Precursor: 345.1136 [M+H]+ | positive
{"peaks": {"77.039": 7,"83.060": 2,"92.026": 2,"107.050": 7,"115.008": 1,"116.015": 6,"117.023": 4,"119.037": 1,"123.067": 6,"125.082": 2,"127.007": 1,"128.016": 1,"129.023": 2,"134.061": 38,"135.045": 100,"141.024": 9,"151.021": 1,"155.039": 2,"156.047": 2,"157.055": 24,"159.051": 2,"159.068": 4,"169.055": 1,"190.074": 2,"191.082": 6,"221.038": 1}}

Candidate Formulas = C15H16N6O2S (+2.3 ppm), C22H17ClN2 (-4.9 ppm), C12H14F2N6O4 (+5.4 ppm); 92 CHNOPSFCl formulas within 10 ppm
Formula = C15H16N6O2S
Fragments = 191.082 C10H11N2O2+; 157.055 C5H9N4S+; 141.024 C4H5N4S+; 123.067 C5H7N4+; 117.023 C2H5N4S+; 107.050 C7H7O+; 77.039 C6H5+
Smiles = n1c(CSc2nnc(N)n2C2CC2)noc1-c1ccc(OC)cc1
Instrument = Bruker timsTOF Pro 2
Collision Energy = 40 eV
Ccs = 181.9
